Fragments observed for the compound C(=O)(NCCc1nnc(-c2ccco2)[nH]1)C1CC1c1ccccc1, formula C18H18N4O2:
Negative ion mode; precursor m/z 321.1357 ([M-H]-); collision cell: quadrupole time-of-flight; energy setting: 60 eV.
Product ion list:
> 79.0193[23]
> 94.0300[13]
> 105.0340[6]
> 119.0477[12]
> 120.0572[100]
> 132.0564[7]
> 133.0291[5]
> 147.0445[32]
> 148.0520[38]
> 149.0839[10]
> 160.0513[6]
> 177.0787[8]
CCS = 184.2
